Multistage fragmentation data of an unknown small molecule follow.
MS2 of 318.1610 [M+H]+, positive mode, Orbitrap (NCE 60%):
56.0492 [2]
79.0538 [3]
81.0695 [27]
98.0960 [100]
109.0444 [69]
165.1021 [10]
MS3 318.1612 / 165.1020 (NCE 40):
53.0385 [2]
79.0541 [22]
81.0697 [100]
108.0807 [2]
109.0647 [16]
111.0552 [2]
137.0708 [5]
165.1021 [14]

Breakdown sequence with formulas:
C17H21FN3O2+, minus C8H8FNO gives C9H13N2O+
FORMULA: C17H20FN3O2
SMILES: C1CCCCC1(NC(=O)Cc1ccc(F)cc1)c1nc(C)no1
